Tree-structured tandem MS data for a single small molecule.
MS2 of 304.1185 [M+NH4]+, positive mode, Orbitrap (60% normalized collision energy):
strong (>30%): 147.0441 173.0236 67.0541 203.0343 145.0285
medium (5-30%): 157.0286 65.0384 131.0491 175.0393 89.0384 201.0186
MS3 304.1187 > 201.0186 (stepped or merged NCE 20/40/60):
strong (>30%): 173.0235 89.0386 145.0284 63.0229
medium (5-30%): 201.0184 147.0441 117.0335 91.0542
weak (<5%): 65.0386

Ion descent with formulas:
C16H18NO5+ -(C5H13NO)-> C11H5O4+
FORMULA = C16H14O5
CLASS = Furanocoumarins
NAME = Heraclenin
SMILES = C1(COc2c3occc3cc3ccc(=O)oc23)OC1(C)C
